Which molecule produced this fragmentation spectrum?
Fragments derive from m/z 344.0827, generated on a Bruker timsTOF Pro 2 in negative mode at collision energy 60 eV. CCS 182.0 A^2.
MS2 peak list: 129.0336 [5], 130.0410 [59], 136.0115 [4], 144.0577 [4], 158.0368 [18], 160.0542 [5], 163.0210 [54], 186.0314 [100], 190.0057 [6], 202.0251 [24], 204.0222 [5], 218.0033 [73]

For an [M-H]- ion, the uncharged species has mass 344.0827 + 1.0073 = 345.0900 Da.
formula_candidates=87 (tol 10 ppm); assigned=C15H15N5O3S; error=+1.2 ppm; rdbe=11
Peak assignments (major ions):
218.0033 C9H4N3O2S-, loss of C6H10N2O
204.0222 C9H6N3OS-, loss of C6H8N2O2
202.0251 C9H4N3O3-, loss of C6H10N2S
186.0314 C9H4N3O2-, loss of C6H10N2OS
158.0368 C8H4N3O-, loss of C7H10N2O2S
144.0577 C8H6N3-, loss of C7H8N2O3S
130.0410 C7H4N3-, loss of C8H10N2O3S
Fragment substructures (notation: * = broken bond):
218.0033 *Sc1nc2nc(C)cc(C(*)=O)c2c(=O)[nH]1
204.0222 *CSc1nc2nc(C)cc(*)c2c(=O)[nH]1
186.0314 *C(=O)c1cc(C)nc2nc(*)[nH]c(=O)c12
158.0368 *c1nc2nc(C)cc(*)c2c(=O)[nH]1
The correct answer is methyl 7-methyl-4-oxo-2-{[2-(1H-pyrazol-4-yl)ethyl]sulfanyl}-3H,4H-pyrido[2,3-d]pyrimidine-5-carboxylate, C15H15N5O3S, SMILES COC(=O)c1cc(C)nc2nc(SCCc3cn[nH]c3)[nH]c(=O)c12.
